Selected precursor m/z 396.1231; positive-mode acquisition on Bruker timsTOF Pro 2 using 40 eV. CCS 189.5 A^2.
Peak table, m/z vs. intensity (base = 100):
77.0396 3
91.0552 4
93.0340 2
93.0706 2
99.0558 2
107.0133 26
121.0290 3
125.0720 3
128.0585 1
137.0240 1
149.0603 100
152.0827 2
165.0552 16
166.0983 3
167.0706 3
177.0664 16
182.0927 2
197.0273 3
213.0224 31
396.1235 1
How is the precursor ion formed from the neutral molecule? [M+H]+. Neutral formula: C17H21N3O6S. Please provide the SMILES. CCc1nnc(C2CN(S(=O)(=O)c3ccc4c(c3)OCCCO4)CCO2)o1.
